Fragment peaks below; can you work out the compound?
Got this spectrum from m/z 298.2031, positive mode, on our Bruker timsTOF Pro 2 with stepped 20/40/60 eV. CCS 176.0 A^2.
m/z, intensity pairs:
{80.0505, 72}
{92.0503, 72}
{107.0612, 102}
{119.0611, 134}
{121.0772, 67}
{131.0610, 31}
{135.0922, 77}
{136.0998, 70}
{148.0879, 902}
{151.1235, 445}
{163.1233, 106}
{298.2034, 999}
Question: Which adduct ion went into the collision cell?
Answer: [M+H]+
Question: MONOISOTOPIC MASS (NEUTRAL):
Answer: 297.1953
Question: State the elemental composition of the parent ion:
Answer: C17H24N5+
Question: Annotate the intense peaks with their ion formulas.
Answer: 163.1233 C10H15N2+, 151.1235 C9H15N2+, 148.0879 C8H10N3+, 119.0611 C7H7N2+, 107.0612 C6H7N2+
Question: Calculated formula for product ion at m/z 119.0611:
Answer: C7H7N2+
Question: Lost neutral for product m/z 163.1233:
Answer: C7H9N3
Question: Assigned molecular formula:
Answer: C17H23N5
Question: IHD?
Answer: 9
Question: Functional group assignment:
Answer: aniline nitrogen, imidazole, pyrimidine
Question: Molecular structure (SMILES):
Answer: CC(C)c1nc2c(n1C)CCN(c1ncnc3c1CCC3)C2
